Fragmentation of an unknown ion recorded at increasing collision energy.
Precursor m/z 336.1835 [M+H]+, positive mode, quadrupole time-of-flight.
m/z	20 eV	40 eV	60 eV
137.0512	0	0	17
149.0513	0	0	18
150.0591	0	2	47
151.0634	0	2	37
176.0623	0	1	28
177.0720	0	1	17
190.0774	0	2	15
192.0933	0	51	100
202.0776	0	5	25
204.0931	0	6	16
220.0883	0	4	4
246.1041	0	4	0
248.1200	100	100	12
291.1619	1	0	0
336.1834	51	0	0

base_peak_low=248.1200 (C13H15FN3O+); base_peak_high=192.0933 (C10H11FN3+)
Can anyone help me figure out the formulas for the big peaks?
248.1200 C13H15FN3O+, 204.0931 C11H11FN3+, 202.0776 C11H9FN3+, 192.0933 C10H11FN3+, 190.0774 C10H9FN3+, 176.0623 C9H7FN3+, 150.0591 C8H7FN2+, 149.0513 C8H6FN2+
Top-ranked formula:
C16H22FN5O2
SMILES:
CN(CC(N)=O)CC1CN(c2nc3c(F)cccc3n2C)CCO1
Common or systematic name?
2-({[4-(4-fluoro-1-methyl-1H-1,3-benzodiazol-2-yl)morpholin-2-yl]methyl}(methyl)amino)acetamide
